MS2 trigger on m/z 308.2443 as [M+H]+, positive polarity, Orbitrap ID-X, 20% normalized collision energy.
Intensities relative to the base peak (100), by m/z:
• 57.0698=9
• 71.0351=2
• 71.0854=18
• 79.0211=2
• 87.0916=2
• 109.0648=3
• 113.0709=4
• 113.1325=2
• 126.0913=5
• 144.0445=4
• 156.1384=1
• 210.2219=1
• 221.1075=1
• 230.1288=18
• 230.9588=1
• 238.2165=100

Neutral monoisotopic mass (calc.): 307.2372
What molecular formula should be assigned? C16H29N5O
Assign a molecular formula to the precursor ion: C16H30N5O+
Give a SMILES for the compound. CC(C)CCCC(C)NC(=O)C1(n2cnnn2)CCCCC1
